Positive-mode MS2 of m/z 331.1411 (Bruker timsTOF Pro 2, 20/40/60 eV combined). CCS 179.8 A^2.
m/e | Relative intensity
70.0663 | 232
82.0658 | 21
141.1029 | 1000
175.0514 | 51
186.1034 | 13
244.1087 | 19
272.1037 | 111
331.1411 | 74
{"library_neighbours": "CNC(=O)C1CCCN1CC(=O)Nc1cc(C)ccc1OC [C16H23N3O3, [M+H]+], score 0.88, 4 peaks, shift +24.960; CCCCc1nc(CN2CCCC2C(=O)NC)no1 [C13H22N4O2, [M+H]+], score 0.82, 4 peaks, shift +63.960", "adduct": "[M+H]+", "neutral_mass": "330.1328", "formula": "C16H18N4O4", "precursor_ion": "C16H19N4O4+", "fragments": "272.1037 C14H14N3O3+, 175.0514 C9H7N2O2+, 141.1029 C7H13N2O+, 70.0663 C4H8N+", "diagnostic_ions": "70.0663 = pyrrolinium (proline/pyrrolidine immonium)", "groups": "amide, tertiary amine, benzene ring, pyrrolidine", "smiles": "C1Oc2ccc(-c3noc(CN4CCCC4C(=O)NC)n3)cc2O1"}
